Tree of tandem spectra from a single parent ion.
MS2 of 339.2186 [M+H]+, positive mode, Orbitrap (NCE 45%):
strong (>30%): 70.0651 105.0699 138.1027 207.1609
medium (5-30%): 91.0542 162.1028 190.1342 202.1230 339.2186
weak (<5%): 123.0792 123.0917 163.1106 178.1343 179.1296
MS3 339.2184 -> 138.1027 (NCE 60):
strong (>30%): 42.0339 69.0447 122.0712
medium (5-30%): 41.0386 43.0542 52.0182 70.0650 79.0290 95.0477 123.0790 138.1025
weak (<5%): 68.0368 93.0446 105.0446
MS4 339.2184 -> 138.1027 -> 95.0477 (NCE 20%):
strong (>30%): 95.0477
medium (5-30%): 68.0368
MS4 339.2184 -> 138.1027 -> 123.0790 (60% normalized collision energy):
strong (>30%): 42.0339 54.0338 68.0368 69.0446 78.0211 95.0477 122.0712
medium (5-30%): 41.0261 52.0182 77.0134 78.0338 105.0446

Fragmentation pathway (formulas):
C20H27N4O+ -(C13H15NO)-> C7H12N3+ -(C3H7)-> C4H5N3+
C20H27N4O+ -(C13H15NO)-> C7H12N3+ -(CH3)-> C6H9N3+
FORMULA	C20H26N4O
SMILES	CC(C)c1nccc(NC2CCN(C(=O)CCc3ccccc3)C2)n1
